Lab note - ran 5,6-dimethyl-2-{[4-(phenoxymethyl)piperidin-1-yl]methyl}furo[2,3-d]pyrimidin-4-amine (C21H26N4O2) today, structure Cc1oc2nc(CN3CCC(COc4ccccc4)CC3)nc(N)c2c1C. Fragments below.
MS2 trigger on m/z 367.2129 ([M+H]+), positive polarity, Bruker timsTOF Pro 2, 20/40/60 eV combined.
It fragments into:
# LARGE [above 30% of base peak]
176.082 [C9H10N3O+] 367.214 [C21H27N4O2+]
# MEDIUM [5-30%]
135.056 149.071 [C8H9N2O+]
# SMALL [below 5%]
98.097 [C6H12N+] 107.061 110.097 [C7H12N+] 137.071 147.056 [C8H7N2O+] 164.082 [C8H10N3O+] 204.139 [C13H18NO+] 365.198
